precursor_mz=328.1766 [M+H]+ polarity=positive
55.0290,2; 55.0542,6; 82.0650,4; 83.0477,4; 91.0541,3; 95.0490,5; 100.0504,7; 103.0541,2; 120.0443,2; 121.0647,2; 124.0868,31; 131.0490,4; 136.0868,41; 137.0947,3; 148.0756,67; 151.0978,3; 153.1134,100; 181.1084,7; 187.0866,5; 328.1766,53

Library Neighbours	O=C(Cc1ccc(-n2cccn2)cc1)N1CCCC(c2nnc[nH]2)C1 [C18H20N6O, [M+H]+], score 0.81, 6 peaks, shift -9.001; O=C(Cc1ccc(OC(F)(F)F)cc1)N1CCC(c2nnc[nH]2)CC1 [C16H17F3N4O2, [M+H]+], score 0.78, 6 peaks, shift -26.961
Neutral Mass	327.1695
Formula	C17H21N5O2
Precursor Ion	C17H22N5O2+
Fragments	187.0866 C11H11N2O+; 181.1084 C8H13N4O+; 153.1134 C7H13N4+; 148.0756 C9H10NO+; 136.0868 C7H10N3+; 124.0868 C6H10N3+; 95.0490 C6H7O+; 55.0542 C4H7+
Groups	amide; secondary amine; benzene ring
Smiles	O=C(NCc1nnc2n1CCCC2)C1NCCOc2ccccc21
Instrument	Orbitrap ID-X, MSn scans merged into one pseudo-MS2
Collision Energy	stepped or merged NCE 20/30/40/60
